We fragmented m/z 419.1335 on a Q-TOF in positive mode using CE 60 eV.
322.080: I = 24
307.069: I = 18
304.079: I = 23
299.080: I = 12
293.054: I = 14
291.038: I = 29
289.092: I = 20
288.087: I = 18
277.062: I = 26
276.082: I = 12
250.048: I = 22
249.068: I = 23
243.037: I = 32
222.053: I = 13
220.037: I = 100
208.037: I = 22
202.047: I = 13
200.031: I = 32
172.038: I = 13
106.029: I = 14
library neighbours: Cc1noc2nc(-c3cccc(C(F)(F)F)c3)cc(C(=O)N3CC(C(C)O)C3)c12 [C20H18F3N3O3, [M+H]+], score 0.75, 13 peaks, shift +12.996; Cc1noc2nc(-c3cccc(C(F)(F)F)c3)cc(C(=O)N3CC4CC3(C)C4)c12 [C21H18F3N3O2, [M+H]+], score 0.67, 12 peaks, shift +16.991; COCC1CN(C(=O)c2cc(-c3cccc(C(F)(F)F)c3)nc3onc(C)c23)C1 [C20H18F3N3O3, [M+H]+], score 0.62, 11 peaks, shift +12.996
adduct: [M+H]+
formula: C20H17F3N4O3
groups: amide, benzene ring, pyridine, trifluoromethyl
smiles: Cc1noc2nc(-c3cccc(C(F)(F)F)c3)cc(C(=O)N3CC(CC(N)=O)C3)c12
